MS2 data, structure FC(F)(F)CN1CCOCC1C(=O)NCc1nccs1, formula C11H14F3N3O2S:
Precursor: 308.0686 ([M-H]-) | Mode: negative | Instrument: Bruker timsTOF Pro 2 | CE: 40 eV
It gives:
5-30%	117.0478,119.0238,121.0413 [C6H5N2O-],126.0224,135.0015,144.0206,149.0162,161.0373,171.0588 [C7H11N2OS-],172.0509,175.0502,190.0462,191.0277 [C9H7N2OS-]
above 30% of base peak	83.9914 [C3H2NS-],133.0410,160.0530,177.0126 [C8H5N2OS-],190.0208,202.0072,218.0372
